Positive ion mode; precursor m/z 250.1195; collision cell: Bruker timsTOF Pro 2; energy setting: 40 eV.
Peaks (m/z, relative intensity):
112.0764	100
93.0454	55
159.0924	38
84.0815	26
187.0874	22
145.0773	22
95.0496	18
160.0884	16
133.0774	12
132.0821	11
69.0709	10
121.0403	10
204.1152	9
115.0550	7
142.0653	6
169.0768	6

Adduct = [M+H]+
Formula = C12H15N3O3
Fragments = 187.0874 C11H11N2O+, 160.0884 C9H10N3+, 159.0924 C10H11N2+, 145.0773 C9H9N2+, 112.0764 C6H10NO+, 95.0496 C6H7O+, 93.0454 C5H5N2+, 84.0815 C5H10N+
Diagnostic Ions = 84.0815 = tetrahydropyridinium (piperidine type)
Smiles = CC1NC(=O)CCC1Nc1cccc(C(=O)O)n1
